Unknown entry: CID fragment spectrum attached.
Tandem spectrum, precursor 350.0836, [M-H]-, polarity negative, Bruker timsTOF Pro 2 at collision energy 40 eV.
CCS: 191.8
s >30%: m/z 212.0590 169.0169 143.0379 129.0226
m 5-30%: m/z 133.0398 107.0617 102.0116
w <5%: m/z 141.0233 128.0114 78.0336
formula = C17H19Cl2N3O
smiles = Cc1nn(CC(=O)NC2CC(c3ccc(Cl)cc3)C2)c(C)c1Cl
